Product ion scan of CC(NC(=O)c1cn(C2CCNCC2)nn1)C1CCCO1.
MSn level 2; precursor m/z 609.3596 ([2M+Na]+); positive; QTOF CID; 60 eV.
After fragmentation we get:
abundant (above 30% of base peak): 316.175
less abundant (5-30%): 233.101
low abundance (below 5%): 138.089
